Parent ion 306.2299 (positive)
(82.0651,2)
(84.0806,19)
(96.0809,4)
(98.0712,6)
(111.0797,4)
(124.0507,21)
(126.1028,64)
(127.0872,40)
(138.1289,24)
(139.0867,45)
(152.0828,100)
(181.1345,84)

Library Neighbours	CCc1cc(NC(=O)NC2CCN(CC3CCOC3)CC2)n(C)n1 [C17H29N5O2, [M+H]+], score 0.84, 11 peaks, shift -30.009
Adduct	[M+H]+
Candidate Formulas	C14H32N3O2P (-1.9 ppm), C16H27N5O (+3.5 ppm), C13H31N5OS (-7.6 ppm); 7 CHNOPSFCl formulas within 10 ppm
Formula	C16H27N5O
Diagnostic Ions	84.0806 = tetrahydropyridinium (piperidine type)
Groups	tertiary amine; urea; piperidine; pyrazole
Name	1-[1-(cyclopropylmethyl)piperidin-4-yl]-3-(3-ethyl-1-methyl-1H-pyrazol-5-yl)urea
Smiles	CCc1cc(NC(=O)NC2CCN(CC3CC3)CC2)n(C)n1
Instrument	Bruker timsTOF Pro 2
Collision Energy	40 eV
Ccs	181.1
